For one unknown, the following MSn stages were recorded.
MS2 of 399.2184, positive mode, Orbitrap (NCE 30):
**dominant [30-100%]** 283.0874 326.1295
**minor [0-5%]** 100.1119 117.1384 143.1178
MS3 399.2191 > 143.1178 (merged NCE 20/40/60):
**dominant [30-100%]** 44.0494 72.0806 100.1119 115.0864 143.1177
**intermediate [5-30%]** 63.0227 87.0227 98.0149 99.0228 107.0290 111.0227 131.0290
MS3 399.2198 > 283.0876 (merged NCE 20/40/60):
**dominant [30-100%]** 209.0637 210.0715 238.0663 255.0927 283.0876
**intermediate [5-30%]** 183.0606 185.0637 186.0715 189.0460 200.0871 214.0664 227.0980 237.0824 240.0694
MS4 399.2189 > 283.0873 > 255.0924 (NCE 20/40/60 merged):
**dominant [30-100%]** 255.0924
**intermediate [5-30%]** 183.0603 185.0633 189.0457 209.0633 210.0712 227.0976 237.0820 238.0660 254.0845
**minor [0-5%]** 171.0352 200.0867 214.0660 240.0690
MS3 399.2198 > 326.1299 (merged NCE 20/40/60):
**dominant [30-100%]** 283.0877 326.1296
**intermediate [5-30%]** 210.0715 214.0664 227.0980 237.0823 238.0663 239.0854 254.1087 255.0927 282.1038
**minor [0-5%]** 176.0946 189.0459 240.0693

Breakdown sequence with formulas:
C22H28FN4O2+ -(C15H13FN2O)-> C7H15N2O+
C22H28FN4O2+ -(C6H16N2)-> C16H12FN2O2+ -(CO)-> C15H12FN2O+
C22H28FN4O2+ -(C4H11N)-> C18H17FN3O2+
ADDUCT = [M+H]+
FORMULA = C22H27FN4O2
NAME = Sunitinib
SMILES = c1(C)c(C=C2C(=O)Nc3ccc(F)cc32)[nH]c(C)c1C(=O)NCCN(CC)CC
